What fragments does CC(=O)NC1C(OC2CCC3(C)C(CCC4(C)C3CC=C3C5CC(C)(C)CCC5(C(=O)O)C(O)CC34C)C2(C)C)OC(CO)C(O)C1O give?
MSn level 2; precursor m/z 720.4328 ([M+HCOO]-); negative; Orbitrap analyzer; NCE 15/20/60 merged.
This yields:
ProductMz | INTENSITY
--- | ---
58.029 | 7
59.014 | 8
82.029 | 5
83.014 | 8
99.008 | 8
100.040 | 100
101.024 | 6
112.040 | 22
140.035 | 7
142.051 | 5
202.071 | 8
674.425 | 25
